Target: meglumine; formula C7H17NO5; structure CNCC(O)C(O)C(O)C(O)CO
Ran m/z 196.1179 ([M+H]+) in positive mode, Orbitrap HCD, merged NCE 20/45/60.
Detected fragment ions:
{"ms2": [[196.118, 100, "C7H18NO5+"], [178.108, 29, "C7H16NO4+"], [74.060, 9, "C3H8NO+"], [69.033, 8, "C4H5O+"], [61.028, 11, "C2H5O2+"], [58.065, 16, "C3H8N+"], [45.034, 8, "C2H5O+"], [44.050, 38, "C2H6N+"]]}
